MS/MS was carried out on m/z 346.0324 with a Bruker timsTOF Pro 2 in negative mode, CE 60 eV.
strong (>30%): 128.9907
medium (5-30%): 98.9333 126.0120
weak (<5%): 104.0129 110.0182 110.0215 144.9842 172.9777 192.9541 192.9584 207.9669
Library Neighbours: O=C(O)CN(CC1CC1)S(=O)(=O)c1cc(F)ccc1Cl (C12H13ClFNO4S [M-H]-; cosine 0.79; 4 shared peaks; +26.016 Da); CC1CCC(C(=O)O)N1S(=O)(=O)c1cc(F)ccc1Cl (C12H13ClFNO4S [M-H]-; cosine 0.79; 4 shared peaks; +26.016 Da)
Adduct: [M-H]-
Neutral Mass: 347.0394
Candidate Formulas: C7H14F5N3O3S2 (0.0 ppm), C14H15ClFNO4S (+0.7 ppm), C18H6F5NO (+7.8 ppm); 112 CHNOPSFCl formulas within 10 ppm
Formula: C14H15ClFNO4S
Rdbe: 7
Smiles: O=C(O)C1C2CCCC2CN1S(=O)(=O)c1ccc(F)cc1Cl
